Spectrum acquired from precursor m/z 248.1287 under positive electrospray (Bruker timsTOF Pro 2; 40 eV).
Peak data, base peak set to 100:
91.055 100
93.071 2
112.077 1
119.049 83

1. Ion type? [M+H]+
2. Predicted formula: C14H17NO3
3. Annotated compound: 3-(3-methylbenzamido)cyclopentane-1-carboxylic acid
4. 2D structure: c1c(C)cccc1C(=O)NC1CCC(C(=O)O)C1
